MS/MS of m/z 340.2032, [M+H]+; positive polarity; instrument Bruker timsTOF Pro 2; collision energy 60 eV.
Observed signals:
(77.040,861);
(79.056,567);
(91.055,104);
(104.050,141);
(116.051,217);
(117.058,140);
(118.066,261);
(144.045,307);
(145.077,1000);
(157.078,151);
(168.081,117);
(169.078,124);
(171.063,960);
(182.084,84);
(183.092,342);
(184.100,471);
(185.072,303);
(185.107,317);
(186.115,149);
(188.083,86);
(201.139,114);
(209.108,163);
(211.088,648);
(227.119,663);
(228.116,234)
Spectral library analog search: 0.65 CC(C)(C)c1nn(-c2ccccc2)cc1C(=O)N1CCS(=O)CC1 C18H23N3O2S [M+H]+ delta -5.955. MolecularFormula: C20H25N3O2. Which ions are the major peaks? 227.119 C14H15N2O+; 211.088 C13H11N2O+; 145.077 C9H9N2+; 79.056 C6H7+; 77.040 C6H5+. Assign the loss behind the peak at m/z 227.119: C6H11NO. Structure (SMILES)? CC(C)(C)c1nn(-c2ccccc2)cc1C(=O)NC1C=CC(CO)C1.
